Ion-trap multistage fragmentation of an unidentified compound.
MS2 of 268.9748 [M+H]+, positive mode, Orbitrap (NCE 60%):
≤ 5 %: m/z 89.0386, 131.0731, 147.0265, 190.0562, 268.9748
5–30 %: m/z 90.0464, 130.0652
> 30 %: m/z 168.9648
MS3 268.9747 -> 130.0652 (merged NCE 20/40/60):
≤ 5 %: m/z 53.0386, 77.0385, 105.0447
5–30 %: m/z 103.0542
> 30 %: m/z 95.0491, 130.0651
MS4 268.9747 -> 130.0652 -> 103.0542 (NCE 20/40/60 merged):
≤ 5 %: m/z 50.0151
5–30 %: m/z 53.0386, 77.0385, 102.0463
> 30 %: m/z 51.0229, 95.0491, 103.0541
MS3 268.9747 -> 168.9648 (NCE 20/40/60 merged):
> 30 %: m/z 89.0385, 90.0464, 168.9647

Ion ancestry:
C10H10BrN2S+ -(C3H4N2S)-> C7H6Br+
FORMULA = C10H9BrN2S
SMILES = Nc1ncc(Cc2ccc(Br)cc2)s1
